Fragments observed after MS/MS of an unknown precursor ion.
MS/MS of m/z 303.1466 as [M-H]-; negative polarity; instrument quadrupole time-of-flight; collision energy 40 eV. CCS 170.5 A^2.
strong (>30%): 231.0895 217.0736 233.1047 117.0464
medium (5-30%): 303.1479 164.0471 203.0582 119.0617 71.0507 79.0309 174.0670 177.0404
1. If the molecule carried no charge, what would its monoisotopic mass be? 304.1535
2. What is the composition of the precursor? C15H19N4O3-
3. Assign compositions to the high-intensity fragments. 233.1047 C11H13N4O2-; 231.0895 C11H11N4O2-; 217.0736 C10H9N4O2-
4. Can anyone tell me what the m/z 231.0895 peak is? C11H11N4O2-
5. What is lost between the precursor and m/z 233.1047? C4H6O
6. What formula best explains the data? C15H20N4O3
7. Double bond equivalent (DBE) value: 8
8. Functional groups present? nitrile, pyrimidine
9. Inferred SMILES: Cn1c(NC2C3CCOC3C2(C)C)c(C#N)c(=O)n(C)c1=O
